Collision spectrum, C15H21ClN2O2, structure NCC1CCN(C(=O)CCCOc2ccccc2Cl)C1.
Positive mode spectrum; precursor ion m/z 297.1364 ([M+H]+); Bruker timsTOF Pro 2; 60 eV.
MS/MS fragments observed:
BEGIN PEAKS
69.033 (4)
70.067 (7)
77.039 (19)
82.066 (14)
84.081 (100)
86.060 (8)
91.055 (6)
98.061 (41)
99.000 (6)
99.093 (5)
101.108 (11)
111.000 (29)
111.081 (5)
113.016 (6)
115.055 (9)
138.091 (7)
140.108 (7)
141.010 (16)
152.107 (4)
169.135 (12)
END PEAKS
Ion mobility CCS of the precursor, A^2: 164.0
